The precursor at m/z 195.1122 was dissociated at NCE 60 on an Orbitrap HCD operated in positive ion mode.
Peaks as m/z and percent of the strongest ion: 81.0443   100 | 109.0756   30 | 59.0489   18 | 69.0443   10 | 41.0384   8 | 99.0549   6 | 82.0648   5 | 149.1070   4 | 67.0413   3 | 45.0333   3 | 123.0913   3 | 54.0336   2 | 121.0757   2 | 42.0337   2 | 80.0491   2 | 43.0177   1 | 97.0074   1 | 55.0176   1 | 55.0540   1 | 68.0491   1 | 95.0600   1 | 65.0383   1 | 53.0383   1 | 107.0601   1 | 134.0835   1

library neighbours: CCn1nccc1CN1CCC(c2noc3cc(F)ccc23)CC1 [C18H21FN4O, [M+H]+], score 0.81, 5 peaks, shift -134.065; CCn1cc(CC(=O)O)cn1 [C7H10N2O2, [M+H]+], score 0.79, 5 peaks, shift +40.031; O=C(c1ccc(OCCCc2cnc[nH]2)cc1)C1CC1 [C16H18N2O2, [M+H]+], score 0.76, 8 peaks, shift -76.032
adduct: [M+H]+
neutral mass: 194.1055
candidate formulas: C5H15ClN6 (+1.3 ppm), C10H14N2O2 (-3.1 ppm)
formula: C10H14N2O2
fragments: 149.1070 C9H13N2+, 109.0756 C6H9N2+, 81.0443 C4H5N2+, 69.0443 C3H5N2+, 59.0489 C3H7O+, 41.0384 C3H5+
smiles: CC(C)(C(=O)O)n1ccc(C2CC2)n1
